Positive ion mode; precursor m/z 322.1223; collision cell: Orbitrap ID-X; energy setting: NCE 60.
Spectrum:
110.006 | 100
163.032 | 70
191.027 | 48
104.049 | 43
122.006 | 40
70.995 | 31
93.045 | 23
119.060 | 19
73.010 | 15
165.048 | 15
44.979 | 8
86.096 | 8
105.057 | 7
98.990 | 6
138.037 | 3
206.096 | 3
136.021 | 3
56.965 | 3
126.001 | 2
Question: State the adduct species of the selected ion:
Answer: [M+H]+
Question: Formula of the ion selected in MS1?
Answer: C15H20N3O3S+
Question: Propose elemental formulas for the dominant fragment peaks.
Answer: 191.027 C9H7N2OS+, 163.032 C8H7N2S+, 110.006 C5H4NS+
Question: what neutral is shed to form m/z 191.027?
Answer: C6H13NO2
Question: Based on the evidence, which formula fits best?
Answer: C15H19N3O3S
Question: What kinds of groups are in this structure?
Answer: carboxylic acid, amide, thiazole
Question: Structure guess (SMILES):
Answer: Cc1nc(-n2cccc2)sc1C(=O)NC(CC(C)C)C(=O)O
Question: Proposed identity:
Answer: EiM08-09945
